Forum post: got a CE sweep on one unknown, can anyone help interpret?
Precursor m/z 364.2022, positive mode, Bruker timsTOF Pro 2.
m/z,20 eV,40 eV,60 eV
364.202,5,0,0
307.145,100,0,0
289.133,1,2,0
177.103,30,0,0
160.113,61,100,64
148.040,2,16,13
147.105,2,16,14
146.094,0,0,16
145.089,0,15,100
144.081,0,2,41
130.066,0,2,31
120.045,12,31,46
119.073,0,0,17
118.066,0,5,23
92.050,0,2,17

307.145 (C19H19N2O2+) dominates at low energy and 145.089 (C10H11N+) at high energy.
1. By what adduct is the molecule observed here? [M+H]+
2. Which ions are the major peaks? 307.145 C19H19N2O2+, 177.103 C10H13N2O+, 160.113 C11H14N+, 148.040 C8H6NO2+, 147.105 C10H13N+, 145.089 C10H11N+, 144.081 C10H10N+, 130.066 C9H8N+
3. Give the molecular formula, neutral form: C22H25N3O2
4. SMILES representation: O=C(CNc1cccc2c1CCCC2)Nc1ccccc1C(=O)NC1CC1
